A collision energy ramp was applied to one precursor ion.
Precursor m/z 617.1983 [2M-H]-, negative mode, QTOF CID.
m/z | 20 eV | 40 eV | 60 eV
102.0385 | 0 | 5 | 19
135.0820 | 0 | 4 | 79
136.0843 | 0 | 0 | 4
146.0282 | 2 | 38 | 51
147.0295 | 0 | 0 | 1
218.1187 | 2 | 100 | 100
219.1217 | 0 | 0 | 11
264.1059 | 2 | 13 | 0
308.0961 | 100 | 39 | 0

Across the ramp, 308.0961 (C15H18NO4S-) is the base peak at the low end and 218.1187 (C13H16NO2-) at the high end.
1. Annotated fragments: 308.0961 C15H18NO4S-, 264.1059 C14H18NO2S-, 218.1187 C13H16NO2-, 146.0282 C5H8NO2S-, 135.0820 C9H11O-, 102.0385 C4H8NS-
2. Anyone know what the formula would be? C15H19NO4S
3. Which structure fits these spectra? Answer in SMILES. COc1cc(CC(=O)NC2(C(=O)O)CCSC2)ccc1C
